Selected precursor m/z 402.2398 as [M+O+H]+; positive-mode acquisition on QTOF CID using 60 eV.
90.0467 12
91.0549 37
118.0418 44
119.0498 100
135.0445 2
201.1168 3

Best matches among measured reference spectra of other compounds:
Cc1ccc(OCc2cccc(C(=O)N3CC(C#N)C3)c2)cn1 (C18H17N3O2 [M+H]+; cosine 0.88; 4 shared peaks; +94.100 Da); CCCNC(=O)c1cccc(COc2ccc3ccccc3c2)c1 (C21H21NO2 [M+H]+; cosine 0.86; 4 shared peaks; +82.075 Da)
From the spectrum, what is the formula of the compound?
C22H31N3O3
What's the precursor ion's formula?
C22H32N3O4+
Can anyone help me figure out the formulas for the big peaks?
119.0498 C8H7O+, 91.0549 C7H7+, 90.0467 C7H6+
SMILES:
N1(C(=O)c2cccc(CN3CCCC3)c2)CCCCC1C(=O)N1CCOCC1
